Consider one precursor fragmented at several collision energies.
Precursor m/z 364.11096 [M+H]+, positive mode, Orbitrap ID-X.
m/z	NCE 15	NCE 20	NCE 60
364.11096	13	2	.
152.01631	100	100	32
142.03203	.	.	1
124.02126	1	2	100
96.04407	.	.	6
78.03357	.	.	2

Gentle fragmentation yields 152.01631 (C7H6NOS+) as the main ion, while stronger fragmentation makes 124.02126 (C6H6NS+) the main ion.
Question: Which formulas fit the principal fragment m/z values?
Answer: 152.01631 C7H6NOS+; 124.02126 C6H6NS+
Question: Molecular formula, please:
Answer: C20H17N3O2S
Question: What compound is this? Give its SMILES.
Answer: O=C(CSc1ccccn1)NN=Cc1cccc(Oc2ccccc2)c1
Question: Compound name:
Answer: N'-(3-phenoxybenzylidene)-2-(2-pyridinylsulfanyl)acetohydrazide
